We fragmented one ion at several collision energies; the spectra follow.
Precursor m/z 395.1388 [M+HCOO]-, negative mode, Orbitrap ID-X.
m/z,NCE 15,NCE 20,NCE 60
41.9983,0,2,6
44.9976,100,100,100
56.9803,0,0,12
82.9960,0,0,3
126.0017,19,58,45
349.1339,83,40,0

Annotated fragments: 349.1339 C16H21N4O3S-, 126.0017 C5H4NOS-
What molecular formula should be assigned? C16H22N4O3S
Which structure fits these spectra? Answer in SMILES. NC(=O)c1ccc(C(=O)NC2CCN(C3CCN(C)C3=O)CC2)s1
